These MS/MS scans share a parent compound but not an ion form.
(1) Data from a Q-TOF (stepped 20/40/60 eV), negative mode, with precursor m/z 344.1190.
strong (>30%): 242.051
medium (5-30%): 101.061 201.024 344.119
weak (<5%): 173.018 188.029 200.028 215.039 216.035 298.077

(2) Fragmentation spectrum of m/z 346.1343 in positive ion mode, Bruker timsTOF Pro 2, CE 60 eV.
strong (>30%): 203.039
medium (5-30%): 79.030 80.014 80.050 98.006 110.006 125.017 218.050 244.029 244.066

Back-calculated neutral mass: 345.1263 from 344.1190 as [M-H]-; 345.1270 from 346.1343 as [M+H]+.
{"formula": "C16H19N5O2S", "fragments": "from the [M+H]+ precursor, 244.066 C11H10N5S+; 218.050 C9H8N5S+; 203.039 C9H7N4S+; 80.050 C5H6N+", "smiles": "CCOC(=O)C(C)C(C)Nc1ccc2nnc(-c3ccsc3)n2n1", "name": "ethyl 2-methyl-3-{[3-(thiophen-3-yl)-[1,2,4]triazolo[4,3-b]pyridazin-6-yl]amino}butanoate"}
